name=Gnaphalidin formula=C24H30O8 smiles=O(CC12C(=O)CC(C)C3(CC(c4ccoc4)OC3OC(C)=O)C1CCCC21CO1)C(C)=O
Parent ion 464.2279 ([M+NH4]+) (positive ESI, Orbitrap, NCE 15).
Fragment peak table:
[
327.1591   100 (C20H23O4+)
297.1488   53 (C19H21O3+)
309.1487   18 (C20H21O3+)
387.1806   14 (C22H27O6+)
357.1697   10 (C21H25O5+)
281.1539   10 (C19H21O2+)
299.1645   10 (C19H23O3+)
163.0754   7 (C10H11O2+)
]
